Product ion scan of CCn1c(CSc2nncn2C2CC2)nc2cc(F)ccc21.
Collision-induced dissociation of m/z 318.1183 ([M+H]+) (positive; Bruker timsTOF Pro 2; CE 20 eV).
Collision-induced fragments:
177.083:100 318.118:25 209.055:19 110.072:6
